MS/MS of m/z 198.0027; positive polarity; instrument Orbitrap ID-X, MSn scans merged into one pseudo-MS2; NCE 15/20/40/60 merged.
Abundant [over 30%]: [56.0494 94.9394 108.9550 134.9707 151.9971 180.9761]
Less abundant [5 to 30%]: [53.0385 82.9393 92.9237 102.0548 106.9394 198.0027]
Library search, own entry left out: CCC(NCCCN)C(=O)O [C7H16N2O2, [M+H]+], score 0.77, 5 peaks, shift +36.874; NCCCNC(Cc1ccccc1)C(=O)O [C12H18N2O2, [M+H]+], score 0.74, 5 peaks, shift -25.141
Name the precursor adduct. [M+H]+
Monoisotopic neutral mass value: 196.9955
Which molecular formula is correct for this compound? C5H11NO2Se
Degree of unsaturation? 1
Which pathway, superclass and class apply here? Amino acids and Peptides / Small peptides
Can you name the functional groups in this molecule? carboxylic acid; primary amine
Proposed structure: C[Se]CCC(N)C(=O)O
What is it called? L-selenomethionine
